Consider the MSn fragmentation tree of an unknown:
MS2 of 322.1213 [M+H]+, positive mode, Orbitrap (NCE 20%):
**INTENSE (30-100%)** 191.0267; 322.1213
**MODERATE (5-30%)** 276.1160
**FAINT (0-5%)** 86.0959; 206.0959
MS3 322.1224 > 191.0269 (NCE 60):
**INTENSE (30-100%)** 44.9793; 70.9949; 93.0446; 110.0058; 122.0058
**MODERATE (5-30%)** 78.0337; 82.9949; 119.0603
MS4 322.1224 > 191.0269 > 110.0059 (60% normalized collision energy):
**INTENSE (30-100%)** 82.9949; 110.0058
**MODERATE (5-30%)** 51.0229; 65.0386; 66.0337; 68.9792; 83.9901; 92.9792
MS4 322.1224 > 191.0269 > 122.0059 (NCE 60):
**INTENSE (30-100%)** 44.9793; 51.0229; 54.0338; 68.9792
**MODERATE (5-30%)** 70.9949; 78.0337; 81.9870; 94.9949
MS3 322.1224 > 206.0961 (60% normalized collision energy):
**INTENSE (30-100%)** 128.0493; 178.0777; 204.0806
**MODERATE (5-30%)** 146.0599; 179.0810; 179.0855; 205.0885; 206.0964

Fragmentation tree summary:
C15H20N3O3S+ -(C6H13NO2)-> C9H7N2OS+ -(C4H3NO)-> C5H4NS+
{"formula": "C15H19N3O3S", "smiles": "Cc1nc(-n2cccc2)sc1C(=O)NC(CC(C)C)C(=O)O", "name": "EiM08-09945"}
